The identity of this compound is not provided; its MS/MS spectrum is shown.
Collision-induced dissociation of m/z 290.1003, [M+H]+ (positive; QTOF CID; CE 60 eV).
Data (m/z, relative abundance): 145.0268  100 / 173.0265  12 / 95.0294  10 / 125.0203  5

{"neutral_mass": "289.0926", "precursor_ion": "C13H15F3NO3+", "fragments": "145.0268 C7H4F3+; 125.0203 C7H3F2+", "formula": "C13H14F3NO3", "rdbe": "6", "groups": "ester, amide, methoxy, benzene ring, trifluoromethyl", "smiles": "COC(=O)C(C)(C)NC(=O)c1ccc(C(F)(F)F)cc1"}
